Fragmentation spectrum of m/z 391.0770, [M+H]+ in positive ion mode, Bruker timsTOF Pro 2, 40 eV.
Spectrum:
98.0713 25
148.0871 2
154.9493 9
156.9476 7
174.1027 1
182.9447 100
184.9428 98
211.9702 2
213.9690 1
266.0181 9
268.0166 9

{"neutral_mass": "390.0691", "precursor_ion": "C17H20BrN4O2+", "formula": "C17H19BrN4O2", "groups": "amide, benzene ring, piperidine, pyrazole, aryl bromide", "smiles": "Cn1ccc(NC(=O)C2CCN(C(=O)c3ccc(Br)cc3)CC2)n1"}
